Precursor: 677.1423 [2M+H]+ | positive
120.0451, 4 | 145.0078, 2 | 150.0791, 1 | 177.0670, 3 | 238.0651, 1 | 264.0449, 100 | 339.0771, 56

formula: C13H14N4O5S
fragments: 120.0451 C7H6NO+
smiles: Cn1cnc(S(=O)(=O)Nc2ccc(C(=O)NCC(=O)O)cc2)c1
instrument: Bruker timsTOF Pro 2
collision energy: stepped 20/40/60 eV
ccs: 240.1
